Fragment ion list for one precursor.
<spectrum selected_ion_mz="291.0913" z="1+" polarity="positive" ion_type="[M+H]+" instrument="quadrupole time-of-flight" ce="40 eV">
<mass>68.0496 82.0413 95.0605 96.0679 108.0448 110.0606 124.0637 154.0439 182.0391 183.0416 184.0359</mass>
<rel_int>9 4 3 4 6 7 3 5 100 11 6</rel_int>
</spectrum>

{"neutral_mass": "290.0837", "precursor_ion": "C13H15N4O2S+", "fragments": "182.0391 C7H8N3OS+; 110.0606 C6H8NO+; 68.0496 C4H6N+", "formula": "C13H14N4O2S", "rdbe": "9", "groups": "thioether, furan", "smiles": "Cc1noc(C)c1CSc1nnc(-c2ccco2)n1C"}
